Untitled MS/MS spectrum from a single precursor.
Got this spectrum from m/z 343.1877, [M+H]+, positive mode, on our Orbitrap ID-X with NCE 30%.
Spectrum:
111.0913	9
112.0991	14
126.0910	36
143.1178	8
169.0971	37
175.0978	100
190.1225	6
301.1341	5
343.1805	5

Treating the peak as [M+H]+ leaves a neutral of 343.1877 - 1.0073 = 342.1804 Da.
Even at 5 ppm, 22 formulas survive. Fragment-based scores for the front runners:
C17H22N6O2 0.0 ppm, 97%
C12H23ClN10 +2.5 ppm, 77%
C14H23FN6O3 -3.3 ppm, 97%
C16H26N2O6 +3.9 ppm, 51%
C15H27N4O3P -4.8 ppm, 97%
Tie-break: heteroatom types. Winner C17H22N6O2 (0.0 ppm, RDBE 10); runner-up C14H23FN6O3 needs more element kinds.
Reading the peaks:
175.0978 C9H11N4+, loss of C8H12N2O2
169.0971 C8H13N2O2+, loss of C9H10N4
143.1178 C7H15N2O+, loss of C10H8N4O
126.0910 C7H12NO+, loss of C10H11N5O
112.0991 C6H12N2+, loss of C11H11N4O2
111.0913 C6H11N2+, loss of C11H12N4O2
Structure: Cc1nc(-c2cccc(NC(=O)NC(C)CN3CCCC3=O)c2)n[nH]1 (C17H22N6O2).
